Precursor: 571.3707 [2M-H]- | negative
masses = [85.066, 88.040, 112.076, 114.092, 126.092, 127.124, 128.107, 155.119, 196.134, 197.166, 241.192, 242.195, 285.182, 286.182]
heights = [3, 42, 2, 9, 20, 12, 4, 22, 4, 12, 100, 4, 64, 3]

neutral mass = 286.1893
formula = C14H26N2O4
precursor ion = C28H51N4O8-
fragments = 285.182 C14H25N2O4-, 241.192 C13H25N2O2-, 155.119 C8H15N2O-, 126.092 C7H12NO-, 88.040 C3H6NO2-
smiles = CC1CN(C(C(=O)N(C)CC(=O)O)C(C)C)CC(C)O1
instrument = Bruker timsTOF Pro 2
collision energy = 60 eV
ccs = 242.5
